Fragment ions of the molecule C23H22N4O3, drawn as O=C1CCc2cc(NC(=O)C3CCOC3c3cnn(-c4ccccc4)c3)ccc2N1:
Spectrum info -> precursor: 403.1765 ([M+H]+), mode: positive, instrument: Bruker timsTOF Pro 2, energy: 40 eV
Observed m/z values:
215.119/100[C13H15N2O+] 161.071/82[C9H9N2O+] 197.108/53[C13H13N2+] 189.066/52[C10H9N2O2+] 403.179/48[C23H23N4O3+] 317.141/22[C19H17N4O+] 213.103/16[C13H13N2O+] 241.098/16[C14H13N2O2+] 170.097/16[C12H12N+] 157.076/10[C10H9N2+] 182.085/10[C12H10N2+] 104.050/10[C7H6N+] 145.076/9[C9H9N2+] 173.072/8[C10H9N2O+]
CCS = 211.1
